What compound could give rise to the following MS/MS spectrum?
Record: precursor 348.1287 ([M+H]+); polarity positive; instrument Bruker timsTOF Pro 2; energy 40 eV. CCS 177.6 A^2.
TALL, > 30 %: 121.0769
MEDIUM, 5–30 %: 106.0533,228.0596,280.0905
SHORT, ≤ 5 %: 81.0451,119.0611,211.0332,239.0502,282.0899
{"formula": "C19H17N5S", "groups": "benzene ring; pyrrolidine; thiophene; imidazole; pyrimidine", "smiles": "c1ccc(-c2csc3ncnc(N4CCCC4c4ncc[nH]4)c23)cc1"}
